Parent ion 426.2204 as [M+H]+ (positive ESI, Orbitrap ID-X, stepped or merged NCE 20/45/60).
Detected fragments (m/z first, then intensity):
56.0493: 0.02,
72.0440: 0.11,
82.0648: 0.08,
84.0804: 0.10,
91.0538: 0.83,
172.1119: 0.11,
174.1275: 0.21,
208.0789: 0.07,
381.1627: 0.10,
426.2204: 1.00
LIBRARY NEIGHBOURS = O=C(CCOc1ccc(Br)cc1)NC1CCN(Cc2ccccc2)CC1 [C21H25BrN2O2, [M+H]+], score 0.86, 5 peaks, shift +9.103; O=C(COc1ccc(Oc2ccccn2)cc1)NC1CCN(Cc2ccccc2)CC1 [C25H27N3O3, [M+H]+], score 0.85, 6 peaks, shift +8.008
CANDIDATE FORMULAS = C24H31N3O2S (-1.4 ppm), C19H34F2NO5P (-2.7 ppm), C11H30F3N9O3S (-3.1 ppm), C19H34F3N3S2 (-3.5 ppm), C14H26F3N9O3 (+4.8 ppm); 49 CHNOPSFCl formulas within 5 ppm
FORMULA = C24H31N3O2S
FRAGMENTS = 174.1275 C12H16N+; 172.1119 C12H14N+; 91.0538 C7H7+; 84.0804 C5H10N+; 72.0440 C3H6NO+
DIAGNOSTIC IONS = 91.0538 = benzyl/tropylium; 84.0804 = tetrahydropyridinium (piperidine type)
NAME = N5-(1-BENZYLPIPERIDIN-4-YL)-N2,N2-DIMETHYL-4,5,6,7-TETRAHYDRO-1-BENZOTHIOPHENE-2,5-DICARBOXAMIDE
SMILES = CN(C)C(=O)c1cc2c(s1)CCC(C(=O)NC1CCN(Cc3ccccc3)CC1)C2
